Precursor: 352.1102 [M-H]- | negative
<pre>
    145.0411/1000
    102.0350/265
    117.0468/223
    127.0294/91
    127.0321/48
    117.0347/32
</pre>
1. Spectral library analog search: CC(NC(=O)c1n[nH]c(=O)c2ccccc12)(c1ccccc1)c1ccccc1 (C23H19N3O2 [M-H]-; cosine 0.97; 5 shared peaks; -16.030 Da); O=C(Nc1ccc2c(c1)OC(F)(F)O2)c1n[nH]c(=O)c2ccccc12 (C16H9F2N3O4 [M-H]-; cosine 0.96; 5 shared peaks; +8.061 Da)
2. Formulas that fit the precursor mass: C19H16FN3O3 (-0.3 ppm), C8H19ClF3N7O3 (-4.3 ppm), C9H17F2N9O2S (-5.4 ppm), C12H19N9S2 (-8.5 ppm); 84 CHNOPSFCl formulas within 10 ppm
3. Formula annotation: C19H16FN3O3
4. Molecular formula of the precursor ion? C19H15FN3O3-
5. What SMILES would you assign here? O=C(NC1CCCOc2ccc(F)cc21)c1n[nH]c(=O)c2ccccc12
6. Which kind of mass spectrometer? Bruker timsTOF Pro 2
7. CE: 60 eV
8. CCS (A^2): 188.3
